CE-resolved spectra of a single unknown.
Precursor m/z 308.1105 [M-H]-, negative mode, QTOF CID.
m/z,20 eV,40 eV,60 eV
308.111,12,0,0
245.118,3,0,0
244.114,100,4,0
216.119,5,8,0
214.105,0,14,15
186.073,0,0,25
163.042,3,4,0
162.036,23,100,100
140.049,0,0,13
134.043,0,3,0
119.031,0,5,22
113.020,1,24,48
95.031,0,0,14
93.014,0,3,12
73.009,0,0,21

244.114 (C15H15FNO-) rules the low-energy spectrum, and 162.036 (C9H5FNO-) rules the high-energy one.
fragments	244.114 C15H15FNO-, 186.073 C9H10F2NO-, 162.036 C9H5FNO-, 113.020 C6H3F2-, 93.014 C6H2F-, 73.009 C6H-
formula	C16H17F2NO3
smiles	O=C(O)C1CC2CCCCC2N1C(=O)c1cccc(F)c1F
